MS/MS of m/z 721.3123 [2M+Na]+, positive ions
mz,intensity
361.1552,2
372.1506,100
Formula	C15H22F3N3O3
Instrument	Bruker timsTOF Pro 2
Collision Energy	20/40/60 eV combined
Ccs	257.4
